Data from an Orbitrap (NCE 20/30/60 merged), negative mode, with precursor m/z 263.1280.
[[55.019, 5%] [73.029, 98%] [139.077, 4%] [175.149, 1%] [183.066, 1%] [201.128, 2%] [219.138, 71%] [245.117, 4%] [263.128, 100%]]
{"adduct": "[M-H]-", "formula": "C15H20O4", "fragments": "245.117 C15H17O3-; 219.138 C14H19O2-; 73.029 C3H5O2-; 55.019 C3H3O-", "smiles": "CC1=CC2OC(=O)C(C)C2CCC(C(=O)O)=CCC1"}
